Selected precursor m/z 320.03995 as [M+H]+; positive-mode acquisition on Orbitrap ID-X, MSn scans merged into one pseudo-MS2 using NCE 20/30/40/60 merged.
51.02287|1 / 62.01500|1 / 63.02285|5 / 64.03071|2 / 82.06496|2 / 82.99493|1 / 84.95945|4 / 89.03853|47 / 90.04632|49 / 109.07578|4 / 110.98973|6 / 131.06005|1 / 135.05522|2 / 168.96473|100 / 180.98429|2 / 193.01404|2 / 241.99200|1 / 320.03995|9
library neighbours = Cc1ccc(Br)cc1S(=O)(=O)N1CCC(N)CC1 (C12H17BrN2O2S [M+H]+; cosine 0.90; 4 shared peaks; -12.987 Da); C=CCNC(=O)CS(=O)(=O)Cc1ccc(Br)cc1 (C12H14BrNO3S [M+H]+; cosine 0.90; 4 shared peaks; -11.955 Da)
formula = C14H14BrN3O
fragments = 168.96473 C7H6Br+; 109.07578 C6H9N2+; 90.04632 C7H6+; 89.03853 C7H5+
smiles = Cc1ncnc(C(=O)NCc2ccc(Br)cc2)c1C
